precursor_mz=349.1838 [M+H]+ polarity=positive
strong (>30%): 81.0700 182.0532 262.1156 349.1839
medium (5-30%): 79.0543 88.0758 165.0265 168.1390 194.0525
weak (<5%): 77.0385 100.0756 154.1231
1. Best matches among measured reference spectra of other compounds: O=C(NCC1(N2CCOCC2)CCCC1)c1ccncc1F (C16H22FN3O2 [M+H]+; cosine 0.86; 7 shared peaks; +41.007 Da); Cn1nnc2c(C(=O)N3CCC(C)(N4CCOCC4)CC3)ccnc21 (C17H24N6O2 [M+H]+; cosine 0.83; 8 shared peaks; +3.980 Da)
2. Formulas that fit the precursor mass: C18H22F2N4O (+1.0 ppm), C12H24N6O6 (+2.3 ppm), C15H28F4O2S (+5.5 ppm); 45 CHNOPSFCl formulas within 10 ppm
3. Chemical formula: C18H22F2N4O
4. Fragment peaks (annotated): 262.1156 C14H14F2N3+, 182.0532 C8H6F2N3+, 168.1390 C10H18NO+, 81.0700 C6H9+, 79.0543 C6H7+
5. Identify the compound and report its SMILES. Fc1cc2ncnc(NCC3(N4CCOCC4)CCCC3)c2cc1F
6. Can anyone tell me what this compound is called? 6,7-difluoro-N-{[1-(morpholin-4-yl)cyclopentyl]methyl}quinazolin-4-amine
7. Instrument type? Bruker timsTOF Pro 2
8. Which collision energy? stepped 20/40/60 eV
9. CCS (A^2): 177.6
